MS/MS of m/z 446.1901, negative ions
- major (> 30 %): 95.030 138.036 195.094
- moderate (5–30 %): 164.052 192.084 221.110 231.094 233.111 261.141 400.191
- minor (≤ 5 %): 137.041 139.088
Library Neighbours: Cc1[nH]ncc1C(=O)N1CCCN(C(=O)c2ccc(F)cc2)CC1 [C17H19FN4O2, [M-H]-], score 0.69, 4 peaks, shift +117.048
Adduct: [M+HCOO]-
Formula: C22H25F2N3O2
Fragments: 231.094 C13H12FN2O-; 221.110 C12H14FN2O-; 195.094 C10H12FN2O-; 138.036 C7H5FNO-; 95.030 C6H4F-
Smiles: C(C(=O)NC(C)c1ccc(F)cc1)N1CCC(NC(=O)c2ccc(F)cc2)CC1
Instrument: Bruker timsTOF Pro 2
Collision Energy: 60 eV
Ccs: 208.3
